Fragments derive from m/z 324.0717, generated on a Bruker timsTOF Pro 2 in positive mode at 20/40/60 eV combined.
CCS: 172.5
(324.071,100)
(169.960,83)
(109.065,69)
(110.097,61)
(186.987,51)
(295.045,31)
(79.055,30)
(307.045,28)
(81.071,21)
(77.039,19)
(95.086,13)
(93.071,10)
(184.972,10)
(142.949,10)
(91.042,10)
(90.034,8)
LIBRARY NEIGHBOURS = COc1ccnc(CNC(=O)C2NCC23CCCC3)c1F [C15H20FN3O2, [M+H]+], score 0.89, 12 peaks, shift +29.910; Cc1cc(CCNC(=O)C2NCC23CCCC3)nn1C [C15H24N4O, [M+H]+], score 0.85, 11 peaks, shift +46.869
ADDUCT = [M+H]+
FORMULA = C14H18BrN3O
FRAGMENTS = 295.045 C13H16BrN2O+; 186.987 C6H8BrN2+; 169.960 C6H5BrN+; 110.097 C7H12N+; 109.065 C7H9O+
SMILES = c1cc(Br)cnc1CNC(=O)C1NCC12CCCC2
